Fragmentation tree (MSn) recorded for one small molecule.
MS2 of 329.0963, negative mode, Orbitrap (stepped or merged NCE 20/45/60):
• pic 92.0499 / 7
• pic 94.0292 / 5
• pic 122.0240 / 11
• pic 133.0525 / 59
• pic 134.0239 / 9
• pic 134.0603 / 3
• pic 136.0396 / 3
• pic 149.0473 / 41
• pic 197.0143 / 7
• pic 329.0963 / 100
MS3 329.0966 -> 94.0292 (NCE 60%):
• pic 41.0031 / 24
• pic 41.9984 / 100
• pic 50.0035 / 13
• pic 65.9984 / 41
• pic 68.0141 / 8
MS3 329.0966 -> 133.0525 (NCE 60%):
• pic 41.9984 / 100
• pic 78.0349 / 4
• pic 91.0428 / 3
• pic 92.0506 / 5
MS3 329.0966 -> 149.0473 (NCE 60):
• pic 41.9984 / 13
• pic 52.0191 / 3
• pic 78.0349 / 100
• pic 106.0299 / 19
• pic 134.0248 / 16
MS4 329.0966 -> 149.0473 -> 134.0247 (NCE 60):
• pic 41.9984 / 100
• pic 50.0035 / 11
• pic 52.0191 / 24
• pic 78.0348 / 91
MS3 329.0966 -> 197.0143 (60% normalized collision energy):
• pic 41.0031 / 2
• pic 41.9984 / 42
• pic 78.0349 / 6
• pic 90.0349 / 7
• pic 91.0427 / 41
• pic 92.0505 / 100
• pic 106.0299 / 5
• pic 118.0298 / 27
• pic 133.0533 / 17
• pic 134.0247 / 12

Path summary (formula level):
C17H17N2O3S- -(C9H10NO2S)-> C8H7NO-
C17H17N2O3S- -(C9H10N)-> C8H7NO3S-
{"adduct": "[M-H]-", "formula": "C17H18N2O3S", "smiles": "S(=O)(=O)(c1ccc(NC(C)=O)cc1)N1CCc2ccccc2C1"}
